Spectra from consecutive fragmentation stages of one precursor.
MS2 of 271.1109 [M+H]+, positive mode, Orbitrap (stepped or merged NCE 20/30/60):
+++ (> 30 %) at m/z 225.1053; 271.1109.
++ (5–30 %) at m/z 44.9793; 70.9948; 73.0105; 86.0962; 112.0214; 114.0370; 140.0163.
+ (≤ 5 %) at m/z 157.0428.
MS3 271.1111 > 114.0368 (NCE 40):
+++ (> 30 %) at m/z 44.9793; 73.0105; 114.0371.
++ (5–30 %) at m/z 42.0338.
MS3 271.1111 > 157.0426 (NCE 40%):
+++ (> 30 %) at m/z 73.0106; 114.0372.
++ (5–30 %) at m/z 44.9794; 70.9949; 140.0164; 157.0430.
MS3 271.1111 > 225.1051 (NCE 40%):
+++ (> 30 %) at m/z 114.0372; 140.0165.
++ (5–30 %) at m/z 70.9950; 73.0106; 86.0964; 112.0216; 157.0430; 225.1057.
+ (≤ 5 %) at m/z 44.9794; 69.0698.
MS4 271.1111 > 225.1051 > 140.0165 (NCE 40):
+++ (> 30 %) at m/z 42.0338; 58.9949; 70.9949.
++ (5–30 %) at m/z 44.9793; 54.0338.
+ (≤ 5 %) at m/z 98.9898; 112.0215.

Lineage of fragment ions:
C12H19N2O3S+ -(C7H11NO3)-> C5H8NS+
C12H19N2O3S+ -(C6H10O2)-> C6H9N2OS+
C12H19N2O3S+ -(CH2O2)-> C11H17N2OS+ -(C5H11N)-> C6H6NOS+
Q: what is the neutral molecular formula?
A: C12H18N2O3S
Q: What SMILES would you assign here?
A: CCC(C)C(NC(=O)c1sc(C)nc1C)C(=O)O
